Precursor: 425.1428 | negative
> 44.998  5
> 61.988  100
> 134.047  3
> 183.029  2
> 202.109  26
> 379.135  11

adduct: [M+HCOO]-
formula: C15H20N6O6
fragments: 202.109 C10H12N5-; 61.988 NO3-; 44.998 CHO2-
rdbe: 9
class: Purine nucleosides
smiles: O=[N+]([O-])OCC1OC(n2cnc3c(NC4CCCC4)ncnc32)C(O)C1O
name: Trabodenoson
instrument: Orbitrap ID-X
collision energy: NCE 15/20/60 merged
